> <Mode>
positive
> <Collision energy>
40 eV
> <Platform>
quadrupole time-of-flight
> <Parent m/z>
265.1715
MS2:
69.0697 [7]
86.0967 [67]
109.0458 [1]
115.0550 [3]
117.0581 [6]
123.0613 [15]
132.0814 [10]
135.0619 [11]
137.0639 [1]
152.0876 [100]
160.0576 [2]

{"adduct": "[M+H]+", "neutral_mass": "264.1638", "precursor_ion": "C15H22FN2O+", "fragments": "152.0876 C9H11FN+; 123.0613 C8H8F+; 86.0967 C5H12N+", "formula": "C15H21FN2O", "groups": "amide, primary amine, benzene ring, aryl fluoride", "smiles": "CCCCC(N)C(=O)N1CCc2c(F)cccc2C1"}
